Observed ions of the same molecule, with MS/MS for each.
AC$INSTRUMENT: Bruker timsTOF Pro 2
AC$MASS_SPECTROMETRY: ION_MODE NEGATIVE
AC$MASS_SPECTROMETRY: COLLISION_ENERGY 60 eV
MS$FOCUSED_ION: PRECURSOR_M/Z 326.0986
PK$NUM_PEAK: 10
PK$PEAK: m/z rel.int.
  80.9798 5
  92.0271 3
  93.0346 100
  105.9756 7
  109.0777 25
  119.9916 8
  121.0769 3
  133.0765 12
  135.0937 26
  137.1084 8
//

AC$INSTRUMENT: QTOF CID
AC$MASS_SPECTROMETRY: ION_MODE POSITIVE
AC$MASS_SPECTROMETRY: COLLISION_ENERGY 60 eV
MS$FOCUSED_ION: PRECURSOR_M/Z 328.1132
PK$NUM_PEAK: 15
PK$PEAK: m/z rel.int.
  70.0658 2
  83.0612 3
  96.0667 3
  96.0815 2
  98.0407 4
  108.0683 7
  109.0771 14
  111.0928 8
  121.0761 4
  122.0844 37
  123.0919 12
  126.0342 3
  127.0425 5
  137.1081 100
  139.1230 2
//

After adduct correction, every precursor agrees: 327.1059 from 326.0986 as [M-H]-; 327.1059 from 328.1132 as [M+H]+.
Question: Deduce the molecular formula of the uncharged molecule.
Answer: C14H18FN3O3S
Question: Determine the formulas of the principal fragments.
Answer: from the [M+H]+ precursor, 123.0919 C7H11N2+, 122.0844 C7H10N2+, 111.0928 C6H11N2+, 108.0683 C6H8N2+, 98.0407 C5H5FN+
Question: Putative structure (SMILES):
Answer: CCc1nn(C)c(CC)c1S(=O)(=O)Nc1cc(F)ccc1O
